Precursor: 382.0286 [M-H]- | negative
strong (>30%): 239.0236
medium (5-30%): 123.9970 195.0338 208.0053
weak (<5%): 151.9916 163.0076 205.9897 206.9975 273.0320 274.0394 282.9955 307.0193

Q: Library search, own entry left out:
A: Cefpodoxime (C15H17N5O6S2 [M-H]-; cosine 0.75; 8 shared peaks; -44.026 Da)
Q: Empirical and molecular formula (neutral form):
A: C13H13N5O5S2
Q: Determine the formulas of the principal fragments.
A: 239.0236 C8H7N4O3S-, 123.9970 C4H2N3S-
Q: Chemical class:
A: Lactams / Beta lactams
Q: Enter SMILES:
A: N12C(=O)C(NC(=O)C(=NOC)c3csc(N)n3)C1SCC=C2C(=O)O
Q: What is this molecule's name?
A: ceftizoxime
Q: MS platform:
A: Orbitrap ID-X
Q: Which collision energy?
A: NCE 15%
